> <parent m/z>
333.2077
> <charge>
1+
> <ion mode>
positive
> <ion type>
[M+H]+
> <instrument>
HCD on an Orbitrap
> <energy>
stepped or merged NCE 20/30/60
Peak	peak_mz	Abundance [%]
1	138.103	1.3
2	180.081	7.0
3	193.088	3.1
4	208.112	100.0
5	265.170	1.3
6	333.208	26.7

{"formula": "C21H24N4", "smiles": "CCn1c2ccccc2c2cc(CNCCCn3ccnc3)ccc21"}
